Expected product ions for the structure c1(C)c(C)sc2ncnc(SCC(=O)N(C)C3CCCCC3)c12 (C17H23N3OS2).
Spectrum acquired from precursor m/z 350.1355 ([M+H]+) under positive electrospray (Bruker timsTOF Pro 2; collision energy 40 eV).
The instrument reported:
163.0333   0.25, 168.9917   0.04, 209.0210   1.00, 211.0172   0.10, 237.0159   0.57, 239.0127   0.06
Ion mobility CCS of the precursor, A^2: 185.2
